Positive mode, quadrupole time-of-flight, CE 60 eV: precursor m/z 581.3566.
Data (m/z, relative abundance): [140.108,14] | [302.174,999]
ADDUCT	[2M+Na]+
NEUTRAL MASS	279.1834
PRECURSOR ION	C32H50N2NaO6+
FORMULA	C16H25NO3
RDBE	5
GROUPS	carboxylic acid; amide; piperidine
SMILES	O=C(O)CCC1CCCN(C(=O)CC2=CCCCC2)C1
NAME	3-{1-[2-(cyclohex-1-en-1-yl)acetyl]piperidin-3-yl}propanoic acid
